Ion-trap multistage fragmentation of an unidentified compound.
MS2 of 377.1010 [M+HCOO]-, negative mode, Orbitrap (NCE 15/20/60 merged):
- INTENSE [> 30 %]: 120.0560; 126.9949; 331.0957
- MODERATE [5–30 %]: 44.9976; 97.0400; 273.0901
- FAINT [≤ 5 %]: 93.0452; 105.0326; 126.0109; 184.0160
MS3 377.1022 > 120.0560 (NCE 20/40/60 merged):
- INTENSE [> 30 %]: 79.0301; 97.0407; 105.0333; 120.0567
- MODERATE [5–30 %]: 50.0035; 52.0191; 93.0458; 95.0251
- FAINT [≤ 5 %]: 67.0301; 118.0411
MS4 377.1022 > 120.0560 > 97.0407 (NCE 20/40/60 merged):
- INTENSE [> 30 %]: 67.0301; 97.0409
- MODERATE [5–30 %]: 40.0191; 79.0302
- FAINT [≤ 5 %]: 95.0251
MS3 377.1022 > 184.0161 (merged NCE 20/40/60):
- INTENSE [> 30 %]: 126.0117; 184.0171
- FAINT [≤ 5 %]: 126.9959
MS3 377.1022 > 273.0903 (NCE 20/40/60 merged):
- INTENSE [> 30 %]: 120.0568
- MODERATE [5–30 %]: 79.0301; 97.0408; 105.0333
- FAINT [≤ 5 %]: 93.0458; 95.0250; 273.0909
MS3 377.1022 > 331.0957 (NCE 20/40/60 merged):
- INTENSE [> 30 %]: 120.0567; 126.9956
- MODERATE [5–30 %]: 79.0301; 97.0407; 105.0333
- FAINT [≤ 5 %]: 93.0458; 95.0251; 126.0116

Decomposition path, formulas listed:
C17H18ClN4O4- -(C11H12ClNO4)-> C6H6N3-
C17H18ClN4O4- -(CH2O2)-> C16H16ClN4O2-
- Give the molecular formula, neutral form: C16H17ClN4O2
- Proposed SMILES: c1(C)cc2n(CCNC(=O)COc3ccc(Cl)cc3)ccn2n1
